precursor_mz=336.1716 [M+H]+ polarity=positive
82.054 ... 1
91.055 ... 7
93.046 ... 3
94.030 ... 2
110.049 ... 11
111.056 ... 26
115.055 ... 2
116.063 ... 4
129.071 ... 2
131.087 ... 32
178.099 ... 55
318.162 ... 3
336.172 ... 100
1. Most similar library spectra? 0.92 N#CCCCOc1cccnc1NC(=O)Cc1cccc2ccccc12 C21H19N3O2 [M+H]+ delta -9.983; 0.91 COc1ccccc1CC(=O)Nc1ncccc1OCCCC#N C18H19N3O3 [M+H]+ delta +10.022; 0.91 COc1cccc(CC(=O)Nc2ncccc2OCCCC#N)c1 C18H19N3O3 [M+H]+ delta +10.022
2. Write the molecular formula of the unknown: C20H21N3O2
3. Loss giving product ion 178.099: C11H10O
4. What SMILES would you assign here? C(#N)CCCOc1cccnc1NC(=O)Cc1ccc2c(c1)CCC2
5. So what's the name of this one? N-[3-(3-cyanopropoxy)pyridin-2-yl]-2-(2,3-dihydro-1H-inden-5-yl)acetamide
6. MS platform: Bruker timsTOF Pro 2
7. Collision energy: stepped 20/40/60 eV
8. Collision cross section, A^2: 181.0
